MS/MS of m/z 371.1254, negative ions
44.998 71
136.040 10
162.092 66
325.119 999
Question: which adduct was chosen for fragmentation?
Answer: [M+HCOO]-
Question: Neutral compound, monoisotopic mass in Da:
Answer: 326.1267
Question: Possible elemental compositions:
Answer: C18H24ClFS (+0.2 ppm), C18H18N2O4 (+1.7 ppm), C16H20F2N2OS (+2.3 ppm), C14H25F2O2PS (-2.8 ppm), C17H23ClO4 (-4.0 ppm); 24 CHNOPSFCl formulas within 5 ppm
Question: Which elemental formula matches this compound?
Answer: C18H18N2O4
Question: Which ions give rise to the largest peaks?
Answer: 325.119 C18H17N2O4-; 162.092 C10H12NO-; 44.998 CHO2-
Question: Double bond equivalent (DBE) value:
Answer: 11
Question: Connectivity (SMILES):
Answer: O=C(Nc1ccc2c(c1)OCO2)N1CCOC(c2ccccc2)C1
Question: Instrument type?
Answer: Orbitrap ID-X
Question: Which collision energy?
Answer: NCE 15
